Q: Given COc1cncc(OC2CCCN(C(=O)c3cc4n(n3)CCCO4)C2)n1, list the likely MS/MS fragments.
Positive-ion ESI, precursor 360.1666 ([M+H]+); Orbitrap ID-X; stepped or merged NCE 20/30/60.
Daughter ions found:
strong (>30%): 151.050 [C7H7N2O2+] 169.061 234.124 [C12H16N3O2+]
medium (5-30%): 180.077 [C8H10N3O2+] 205.120 360.168 [C17H22N5O4+]
